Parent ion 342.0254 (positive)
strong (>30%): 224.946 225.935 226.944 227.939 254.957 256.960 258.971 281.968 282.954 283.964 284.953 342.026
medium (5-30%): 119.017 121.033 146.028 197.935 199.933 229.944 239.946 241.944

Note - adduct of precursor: [M+H]+
Which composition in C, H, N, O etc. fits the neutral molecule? C13H13BrFN3O2
Annotate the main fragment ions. 282.954 C10H5BrFN2O2+; 281.968 C10H6BrFN3O+; 254.957 C9H5BrFN2O+; 239.946 C9H4BrFNO+; 224.946 C8H3BrFN2+; 146.028 C8H3FN2+
Structure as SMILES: CC(C)NC(=O)Cc1nc2cc(F)c(Br)cc2c(=O)[nH]1
MS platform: Bruker timsTOF Pro 2
Which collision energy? stepped 20/40/60 eV
CCS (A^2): 168.4
